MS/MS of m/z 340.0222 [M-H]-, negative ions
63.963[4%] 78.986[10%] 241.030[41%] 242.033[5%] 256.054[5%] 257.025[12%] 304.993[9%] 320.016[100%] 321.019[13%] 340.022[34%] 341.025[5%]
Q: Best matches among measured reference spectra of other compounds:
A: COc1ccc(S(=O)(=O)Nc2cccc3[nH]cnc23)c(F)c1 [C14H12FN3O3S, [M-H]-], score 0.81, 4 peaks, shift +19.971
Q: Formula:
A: C15H13ClFNO3S
Q: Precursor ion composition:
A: C15H12ClFNO3S-
Q: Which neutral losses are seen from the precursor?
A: FH (hydrogen fluoride) to 320.016
Q: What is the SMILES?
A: Cc1ccc(S(C)(=O)=O)cc1C(=O)Nc1cccc(Cl)c1F
Q: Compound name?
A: N-(3-chloro-2-fluorophenyl)-5-methanesulfonyl-2-methylbenzamide
Q: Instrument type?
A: Bruker timsTOF Pro 2
Q: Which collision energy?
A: 20/40/60 eV combined
Q: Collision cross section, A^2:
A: 177.0
